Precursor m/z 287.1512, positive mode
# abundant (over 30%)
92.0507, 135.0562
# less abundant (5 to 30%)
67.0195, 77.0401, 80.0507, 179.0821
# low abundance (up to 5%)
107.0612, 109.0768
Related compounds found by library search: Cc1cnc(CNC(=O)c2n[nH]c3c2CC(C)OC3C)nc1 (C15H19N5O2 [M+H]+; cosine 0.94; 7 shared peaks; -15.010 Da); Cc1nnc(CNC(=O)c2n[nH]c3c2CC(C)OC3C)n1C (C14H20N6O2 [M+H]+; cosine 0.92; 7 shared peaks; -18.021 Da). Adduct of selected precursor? [M+H]+. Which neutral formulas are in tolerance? C15H18N4O2 (+3.3 ppm), C9H20F2N4O4 (-4.7 ppm), C15H26OS2 (+4.9 ppm), C10H19ClN8 (+6.3 ppm), C12H24F2O3S (+8.7 ppm); 22 CHNOPSFCl formulas within 10 ppm. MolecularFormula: C15H18N4O2. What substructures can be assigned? amide; pyridine; pyrazole. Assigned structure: CC1Cc2c(C(=O)NCc3ccccn3)n[nH]c2C(C)O1. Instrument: Bruker timsTOF Pro 2. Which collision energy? 60 eV. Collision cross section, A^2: 170.9.
